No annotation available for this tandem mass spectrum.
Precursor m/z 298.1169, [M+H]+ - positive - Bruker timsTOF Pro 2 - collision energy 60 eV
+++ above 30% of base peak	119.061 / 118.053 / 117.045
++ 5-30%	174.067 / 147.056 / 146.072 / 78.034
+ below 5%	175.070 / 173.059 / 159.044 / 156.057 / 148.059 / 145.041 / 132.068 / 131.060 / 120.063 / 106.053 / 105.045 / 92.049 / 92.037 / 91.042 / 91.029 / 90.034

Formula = C14H14F3N3O
Smiles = CC1(CC(F)(F)F)CN(C(=O)c2ccc3nccn3c2)C1
